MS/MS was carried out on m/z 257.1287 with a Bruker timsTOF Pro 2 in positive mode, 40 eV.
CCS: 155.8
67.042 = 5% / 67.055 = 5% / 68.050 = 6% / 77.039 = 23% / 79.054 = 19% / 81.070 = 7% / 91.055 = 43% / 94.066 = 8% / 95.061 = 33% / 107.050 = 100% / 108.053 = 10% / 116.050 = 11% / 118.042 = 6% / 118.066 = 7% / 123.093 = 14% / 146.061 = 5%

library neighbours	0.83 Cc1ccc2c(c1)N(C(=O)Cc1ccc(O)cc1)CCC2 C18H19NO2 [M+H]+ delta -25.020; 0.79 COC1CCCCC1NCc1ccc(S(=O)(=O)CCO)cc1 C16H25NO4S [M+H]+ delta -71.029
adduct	[M+H-H2O]+
neutral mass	274.1317
candidate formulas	C15H18N2O3 (+0.9 ppm), C9H19N6O2P (+4.7 ppm), C15H21ClF2 (+7.3 ppm), C15H18F4 (-9.0 ppm); 19 CHNOPSFCl formulas within 10 ppm
formula	C15H18N2O3
precursor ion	C15H17N2O2+
fragments	107.050 C7H7O+; 95.061 C5H7N2+; 91.055 C7H7+; 79.054 C6H7+; 77.039 C6H5+
smiles	OCc1ccccc1OCc1nc(C2CCCC2)no1
name	{2-[(3-cyclopentyl-1,2,4-oxadiazol-5-yl)methoxy]phenyl}methanol
